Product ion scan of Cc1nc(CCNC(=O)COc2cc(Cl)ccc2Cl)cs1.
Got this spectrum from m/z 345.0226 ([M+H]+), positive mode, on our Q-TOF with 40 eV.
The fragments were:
> 30 %: 126.0378 [C6H8NS+]; 85.0110; 125.0298 [C6H7NS+] | 5–30 %: 84.0033; 114.0377 [C5H8NS+]; 174.9715 [C7H5Cl2O+]; 141.0484 [C6H9N2S+] | ≤ 5 %: 113.0300 [C5H7NS+]; 143.0647 [C6H11N2S+]; 111.0001 [C6H4Cl+]; 124.0220 [C6H6NS+]; 139.0088; 146.9767 [C6H5Cl2+]
